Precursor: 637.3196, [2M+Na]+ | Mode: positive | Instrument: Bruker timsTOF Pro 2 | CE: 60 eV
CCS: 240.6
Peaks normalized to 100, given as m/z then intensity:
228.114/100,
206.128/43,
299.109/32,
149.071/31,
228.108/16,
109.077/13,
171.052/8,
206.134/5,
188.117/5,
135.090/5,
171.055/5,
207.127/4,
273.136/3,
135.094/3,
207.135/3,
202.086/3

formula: C14H21N5O3
groups: amide, imide, tertiary amine, urea, pyridine
smiles: CNC(=O)NC(=O)C(C)N(C)CC(=O)Nc1cccc(C)n1
